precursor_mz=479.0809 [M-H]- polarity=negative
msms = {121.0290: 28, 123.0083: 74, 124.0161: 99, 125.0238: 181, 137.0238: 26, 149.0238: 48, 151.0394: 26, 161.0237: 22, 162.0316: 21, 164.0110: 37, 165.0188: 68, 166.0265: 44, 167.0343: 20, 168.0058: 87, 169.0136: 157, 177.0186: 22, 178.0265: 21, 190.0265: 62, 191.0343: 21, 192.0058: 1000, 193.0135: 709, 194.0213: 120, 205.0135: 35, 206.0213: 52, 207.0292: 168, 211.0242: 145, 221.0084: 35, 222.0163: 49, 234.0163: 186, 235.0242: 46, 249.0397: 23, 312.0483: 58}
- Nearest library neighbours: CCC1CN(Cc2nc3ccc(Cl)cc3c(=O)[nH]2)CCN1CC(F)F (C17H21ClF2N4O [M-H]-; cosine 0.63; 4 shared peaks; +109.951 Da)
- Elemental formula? C21H20O13
- Assign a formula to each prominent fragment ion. 234.0163 C11H6O6-; 207.0292 C10H7O5-; 193.0135 C9H5O5-; 192.0058 C9H4O5-; 125.0238 C6H5O3-
- NP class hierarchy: Shikimates and Phenylpropanoids > Coumarins
- What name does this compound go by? 11-o-Galloylbergenin
- SMILES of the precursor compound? COc1c(O)cc2c(c1O)C1OC(COC(=O)c3cc(O)c(O)c(O)c3)C(O)C(O)C1OC2=O
- What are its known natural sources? Peltophorum africanum, Mallotus japonicus, Lotus japonicus and 4 more
- Which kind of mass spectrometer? Orbitrap ID-X
- Which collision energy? NCE 60%
